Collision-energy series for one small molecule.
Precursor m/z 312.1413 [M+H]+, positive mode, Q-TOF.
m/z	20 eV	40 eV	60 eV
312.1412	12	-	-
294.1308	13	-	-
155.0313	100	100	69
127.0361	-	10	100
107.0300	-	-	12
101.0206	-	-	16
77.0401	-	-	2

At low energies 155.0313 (C8H5F2O+) dominates the spectrum; 127.0361 (C7H5F2+) does so at high energies.
1. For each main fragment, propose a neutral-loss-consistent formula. 294.1308 C16H18F2NO2+, 155.0313 C8H5F2O+, 127.0361 C7H5F2+
2. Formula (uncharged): C16H19F2NO3
3. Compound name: 3-[1-(2,5-difluoro-4-methylbenzoyl)piperidin-3-yl]propanoic acid
4. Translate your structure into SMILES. C(CC(=O)O)C1CCCN(C(=O)c2cc(F)c(C)cc2F)C1
